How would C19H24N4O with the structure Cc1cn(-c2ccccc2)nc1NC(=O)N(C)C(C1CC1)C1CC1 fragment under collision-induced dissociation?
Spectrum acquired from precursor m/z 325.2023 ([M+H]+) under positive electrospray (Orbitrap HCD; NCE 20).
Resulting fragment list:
#1 95.0859[999] <C7H11+>
#2 67.0544[233] <C5H7+>
#3 231.1258[63]
#4 93.0700[46] <C7H9+>
#5 200.0829[29]
